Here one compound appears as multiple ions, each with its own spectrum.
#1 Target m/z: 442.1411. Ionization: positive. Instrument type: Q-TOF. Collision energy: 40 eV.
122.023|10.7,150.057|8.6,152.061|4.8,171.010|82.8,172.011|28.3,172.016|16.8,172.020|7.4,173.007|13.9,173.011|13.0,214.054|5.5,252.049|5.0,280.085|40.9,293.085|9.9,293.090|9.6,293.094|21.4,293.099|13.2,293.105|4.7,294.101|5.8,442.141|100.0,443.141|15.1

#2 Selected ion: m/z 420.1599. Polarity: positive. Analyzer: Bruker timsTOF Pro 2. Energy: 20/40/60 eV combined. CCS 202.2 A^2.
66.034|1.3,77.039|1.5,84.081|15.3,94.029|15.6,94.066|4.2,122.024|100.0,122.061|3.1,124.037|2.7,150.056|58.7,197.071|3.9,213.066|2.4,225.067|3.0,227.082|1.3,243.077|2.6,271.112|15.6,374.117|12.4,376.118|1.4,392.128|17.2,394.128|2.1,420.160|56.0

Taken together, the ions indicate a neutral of 419.1519 from 442.1411 as [M+Na]+; 419.1526 from 420.1599 as [M+H]+.
Question: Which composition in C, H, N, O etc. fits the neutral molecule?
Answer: C20H25N3O5S
Question: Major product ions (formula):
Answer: from the [M+Na]+ precursor, 293.090 C15H14N2NaO3+; 214.054 C9H12NO3S+; 171.010 C7H7O3S+; 150.057 C5H12NO2S+; 122.023 C6H4NO2+
Question: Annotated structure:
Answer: CCOc1ncccc1C(=O)Nc1ccc(OC)c(S(=O)(=O)N2CCCCC2)c1
Question: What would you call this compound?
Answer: 2-ethoxy-N-[4-methoxy-3-(piperidine-1-sulfonyl)phenyl]pyridine-3-carboxamide
